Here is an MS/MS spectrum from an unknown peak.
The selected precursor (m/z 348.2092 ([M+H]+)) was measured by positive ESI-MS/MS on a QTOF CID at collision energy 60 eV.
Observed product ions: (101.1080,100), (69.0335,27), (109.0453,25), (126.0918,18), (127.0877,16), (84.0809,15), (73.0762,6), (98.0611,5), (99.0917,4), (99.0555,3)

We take [M+H]+, so the intact neutral weighs 348.2092 - 1.0073 = 347.2019 Da.
28 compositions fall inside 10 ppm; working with C19H26FN3O2 (+2.9 ppm; RDBE 8).
Here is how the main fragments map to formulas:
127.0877 C6H11N2O+, loss of C13H16FNO
126.0918 C7H12NO+, loss of C12H15FN2O
109.0453 C7H6F+, loss of C12H21N3O2; fluorobenzyl
101.1080 C5H13N2+, loss of C14H14FNO2
84.0809 C5H10N+, loss of C14H17FN2O2
73.0762 C3H9N2+, loss of C16H18FNO2
69.0335 C4H5O+, loss of C15H22FN3O
For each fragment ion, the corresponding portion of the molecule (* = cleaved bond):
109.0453 *Cc1ccccc1F
101.1080 *N1CCCN(*)CC1
69.0335 *C(=O)C1CC1
Correct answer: CC(Cc1ccccc1F)NC(=O)N1CCCN(C(=O)C2CC2)CC1 with formula C19H26FN3O2
